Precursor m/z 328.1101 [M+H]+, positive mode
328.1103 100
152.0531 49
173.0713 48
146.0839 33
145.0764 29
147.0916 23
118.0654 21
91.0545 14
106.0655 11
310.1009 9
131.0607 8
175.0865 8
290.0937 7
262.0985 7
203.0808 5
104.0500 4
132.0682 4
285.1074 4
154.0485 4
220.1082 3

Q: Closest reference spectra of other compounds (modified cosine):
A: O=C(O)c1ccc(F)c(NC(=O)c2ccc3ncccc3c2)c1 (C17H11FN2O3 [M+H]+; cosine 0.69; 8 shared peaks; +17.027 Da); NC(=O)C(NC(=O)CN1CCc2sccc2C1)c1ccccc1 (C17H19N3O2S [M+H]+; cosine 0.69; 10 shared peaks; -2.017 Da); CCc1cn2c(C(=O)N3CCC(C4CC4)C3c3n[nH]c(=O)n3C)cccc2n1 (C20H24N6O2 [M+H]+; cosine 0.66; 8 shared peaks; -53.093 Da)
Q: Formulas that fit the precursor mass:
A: C11H20Cl2FN5O (-0.2 ppm), C17H14FN3O3 (+2.8 ppm), C12H15ClFN7O (+5.4 ppm), C11H23Cl2N5S (-7.0 ppm); 59 CHNOPSFCl formulas within 10 ppm
Q: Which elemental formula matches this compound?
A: C17H14FN3O3
Q: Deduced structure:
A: Cc1nc2cc(C(=O)Nc3cc(C(=O)O)ccc3F)ccc2n1C
Q: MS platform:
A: Bruker timsTOF Pro 2
Q: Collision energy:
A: 20/40/60 eV combined
Q: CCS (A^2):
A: 184.8
